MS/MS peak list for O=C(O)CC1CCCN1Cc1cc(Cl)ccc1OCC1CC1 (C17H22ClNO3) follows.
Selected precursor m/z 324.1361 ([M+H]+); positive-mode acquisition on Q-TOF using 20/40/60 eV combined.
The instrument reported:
large, above 30% of base peak: 125.0160 [C7H6Cl+] 141.0110 [C7H6ClO+] 153.0109 [C8H6ClO+] 167.0267 [C9H8ClO+] 195.0580 [C11H12ClO+] 324.1370 [C17H23ClNO3+]
medium, 5-30%: 103.0549 132.0577 139.0316 [C8H8Cl+] 145.0656 [C10H9O+] 160.0891
Ion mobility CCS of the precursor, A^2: 172.4
